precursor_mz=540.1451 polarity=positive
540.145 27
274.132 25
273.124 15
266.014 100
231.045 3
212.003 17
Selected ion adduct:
[M+H]+
Give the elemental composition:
C28H27Cl2N3O4
Please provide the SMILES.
Cn1cc(C(=O)O)c2ccc(N3CCC(OCc4c(-c5c(Cl)cccc5Cl)noc4C4CC4)CC3)cc21
Which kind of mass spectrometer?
Orbitrap ID-X
CE:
20% (normalized)
